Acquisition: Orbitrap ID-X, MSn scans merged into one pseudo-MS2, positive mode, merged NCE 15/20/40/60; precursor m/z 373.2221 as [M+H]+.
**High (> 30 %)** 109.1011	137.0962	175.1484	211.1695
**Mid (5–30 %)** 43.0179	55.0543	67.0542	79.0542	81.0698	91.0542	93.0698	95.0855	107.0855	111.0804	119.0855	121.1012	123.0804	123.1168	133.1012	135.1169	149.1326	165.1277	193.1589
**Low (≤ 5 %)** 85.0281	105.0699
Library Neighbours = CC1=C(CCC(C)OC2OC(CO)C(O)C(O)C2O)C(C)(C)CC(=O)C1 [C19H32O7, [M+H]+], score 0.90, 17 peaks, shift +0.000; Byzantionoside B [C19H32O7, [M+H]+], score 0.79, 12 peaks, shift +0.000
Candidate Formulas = C15H28F4N4O2 (0.0 ppm), C19H32O7 (+0.1 ppm), C12H32N6O5S (-1.8 ppm), C16H24N10O (+3.7 ppm), C19H36Cl2F2 (-3.7 ppm); 27 CHNOPSFCl formulas within 5 ppm
Formula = C19H32O7
Neutral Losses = C6H10O5 (an anhydrohexose) to 211.1695, C6H12O6 (a hexose) to 193.1589
Class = Lipids and lipid-like molecules > Fatty Acyls > Fatty acyl glycosides
Np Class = Terpenoids > Apocarotenoids > Megastigmanes
Smiles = CC1=C(CCC(C)OC2OC(CO)C(O)C(O)C2O)C(C)(C)CCC1=O
Name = Megastigm-5-en-4-one 9-glucoside
Reported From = Lamium album
